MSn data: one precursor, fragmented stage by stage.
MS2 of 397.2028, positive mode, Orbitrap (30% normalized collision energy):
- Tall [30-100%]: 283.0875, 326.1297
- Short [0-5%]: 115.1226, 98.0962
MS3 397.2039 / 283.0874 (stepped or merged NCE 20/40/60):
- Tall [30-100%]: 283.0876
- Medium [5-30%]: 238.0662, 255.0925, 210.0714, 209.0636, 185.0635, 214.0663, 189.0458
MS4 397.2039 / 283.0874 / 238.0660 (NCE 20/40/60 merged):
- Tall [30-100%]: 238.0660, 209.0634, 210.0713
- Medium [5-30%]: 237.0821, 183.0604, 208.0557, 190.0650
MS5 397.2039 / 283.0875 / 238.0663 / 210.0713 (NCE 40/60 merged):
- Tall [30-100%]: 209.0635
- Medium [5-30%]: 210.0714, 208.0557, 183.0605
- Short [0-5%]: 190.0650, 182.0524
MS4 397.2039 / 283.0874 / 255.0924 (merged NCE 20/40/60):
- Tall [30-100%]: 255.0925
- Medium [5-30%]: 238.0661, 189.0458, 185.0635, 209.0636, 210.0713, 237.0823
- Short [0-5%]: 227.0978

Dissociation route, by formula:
C22H26FN4O2+, minus C6H14N2 gives C16H12FN2O2+, minus CH3NO gives C15H9FNO+, minus CO gives C14H9FN+
C22H26FN4O2+, minus C6H14N2 gives C16H12FN2O2+, minus CO gives C15H12FN2O+
Which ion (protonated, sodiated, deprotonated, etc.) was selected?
[M+H]+
What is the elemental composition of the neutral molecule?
C22H25FN4O2
SMILES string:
Cc1[nH]c(C=C2C(=O)Nc3ccc(F)cc32)c(C)c1C(=O)NCCN1CCCC1
Compound:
Toceranib
